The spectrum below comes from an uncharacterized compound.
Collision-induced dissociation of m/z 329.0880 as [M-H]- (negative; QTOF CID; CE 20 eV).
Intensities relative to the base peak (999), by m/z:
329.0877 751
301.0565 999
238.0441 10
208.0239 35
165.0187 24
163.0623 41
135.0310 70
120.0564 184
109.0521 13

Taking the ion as [M-H]-, the neutral mass is 329.0880 + 1.0073 = 330.0953 Da.
Elemental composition C16H15FN4OS (+0.7 ppm, RDBE 11), picked from 74 formulas within 10 ppm.
Product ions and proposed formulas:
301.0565 C14H10FN4OS-, loss of ethylene (C2H4)
208.0239 C10H7FNOS-, loss of C6H7N3
163.0623 C7H7N4O-, loss of C9H7FS
135.0310 C5H3N4O-, loss of C11H11FS
120.0564 C6H6N3-, loss of C10H8FNOS
Compound: 4-fluoro-3-methyl-N-[1-(4H-1,2,4-triazol-3-yl)cyclobutyl]-1-benzothiophene-2-carboxamide. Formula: C16H15FN4OS. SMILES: Cc1c(C(=O)NC2(c3nnc[nH]3)CCC2)sc2cccc(F)c12.
